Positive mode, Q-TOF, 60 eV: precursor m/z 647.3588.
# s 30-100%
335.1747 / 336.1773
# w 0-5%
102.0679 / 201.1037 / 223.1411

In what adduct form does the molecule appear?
[2M+Na]+
Formula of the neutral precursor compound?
C19H24N2O2
Annotated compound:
6-[3-(cyclobutylmethyl)morpholine-4-carbonyl]-1-methyl-1H-indole
What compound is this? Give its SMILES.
Cn1ccc2ccc(C(=O)N3CCOCC3CC3CCC3)cc21
